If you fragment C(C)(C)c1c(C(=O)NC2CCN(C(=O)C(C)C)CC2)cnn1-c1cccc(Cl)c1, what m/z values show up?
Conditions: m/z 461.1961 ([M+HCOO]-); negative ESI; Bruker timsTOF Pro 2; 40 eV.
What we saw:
126.0119 96
219.0695 100
415.1882 15
415.2022 7
Ion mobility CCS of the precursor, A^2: 221.7
